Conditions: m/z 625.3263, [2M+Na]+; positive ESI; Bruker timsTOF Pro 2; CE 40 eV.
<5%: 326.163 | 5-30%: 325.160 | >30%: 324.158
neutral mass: 301.1678
formula: C18H23NO3
fragments: 324.158 C18H23NNaO3+
